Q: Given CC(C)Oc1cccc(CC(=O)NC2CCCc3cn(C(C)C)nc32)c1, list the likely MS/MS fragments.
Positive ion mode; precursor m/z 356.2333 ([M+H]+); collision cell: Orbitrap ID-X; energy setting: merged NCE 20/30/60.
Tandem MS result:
```
94.0648 7 C6H8N+
121.0758 91 C7H9N2+
163.1229 100 C10H15N2+
356.2335 6 C21H30N3O2+
```
